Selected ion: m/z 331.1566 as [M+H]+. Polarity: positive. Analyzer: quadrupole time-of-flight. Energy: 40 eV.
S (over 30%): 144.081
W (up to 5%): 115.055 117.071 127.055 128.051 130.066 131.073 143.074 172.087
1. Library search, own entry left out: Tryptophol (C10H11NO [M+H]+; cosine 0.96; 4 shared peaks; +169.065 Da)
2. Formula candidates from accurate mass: C11H25Cl2FN6 (-2.6 ppm), C20H18N4O (+3.8 ppm), C10H16F2N10O (+5.0 ppm); 49 CHNOPSFCl formulas within 10 ppm
3. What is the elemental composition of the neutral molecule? C20H18N4O
4. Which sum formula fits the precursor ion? C20H19N4O+
5. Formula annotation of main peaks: 144.081 C10H10N+; 143.074 C10H9N+
6. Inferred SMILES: Cc1cc2ccccc2n1CC(=O)Nc1ccc(-c2cc[nH]n2)cc1
